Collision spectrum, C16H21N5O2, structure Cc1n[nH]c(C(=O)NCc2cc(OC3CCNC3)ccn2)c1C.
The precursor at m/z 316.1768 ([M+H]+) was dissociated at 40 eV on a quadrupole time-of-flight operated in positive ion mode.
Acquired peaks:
+++, > 30 %:
108.045 [C6H6NO+], 123.056 [C6H7N2O+], 125.071 [C6H9N2O+], 229.109 [C12H13N4O+]
++, 5–30 %:
247.120 [C12H15N4O2+]
+, ≤ 5 %:
70.066 [C4H8N+]
